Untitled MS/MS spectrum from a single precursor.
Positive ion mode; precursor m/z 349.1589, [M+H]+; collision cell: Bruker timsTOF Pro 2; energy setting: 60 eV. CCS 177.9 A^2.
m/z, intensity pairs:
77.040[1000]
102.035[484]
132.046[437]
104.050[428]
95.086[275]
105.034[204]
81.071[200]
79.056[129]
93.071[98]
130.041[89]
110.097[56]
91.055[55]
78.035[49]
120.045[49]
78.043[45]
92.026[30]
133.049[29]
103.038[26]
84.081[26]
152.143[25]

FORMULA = C18H24N2O3S
SMILES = O=S(=O)(Cc1noc2ccccc12)N1CCCC1C1CCCCC1
